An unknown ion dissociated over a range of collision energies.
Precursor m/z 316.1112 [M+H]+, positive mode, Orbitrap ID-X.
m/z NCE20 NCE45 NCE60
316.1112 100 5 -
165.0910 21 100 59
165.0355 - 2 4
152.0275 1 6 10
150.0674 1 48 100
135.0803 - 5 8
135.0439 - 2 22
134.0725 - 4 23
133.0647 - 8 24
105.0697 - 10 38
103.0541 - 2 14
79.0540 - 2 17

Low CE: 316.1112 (C16H18N3O2S+) most intense. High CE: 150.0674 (C9H10O2+) most intense.
Question: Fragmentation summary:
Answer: 165.0910 C10H13O2+; 152.0275 C6H6N3S+; 150.0674 C9H10O2+; 135.0439 C8H7O2+; 134.0725 C9H10O+; 133.0647 C9H9O+; 105.0697 C8H9+; 103.0541 C8H7+
Question: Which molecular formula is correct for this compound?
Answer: C16H17N3O2S
Question: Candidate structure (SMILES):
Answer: COc1ccc(CCNc2ncnc3sccc23)cc1OC
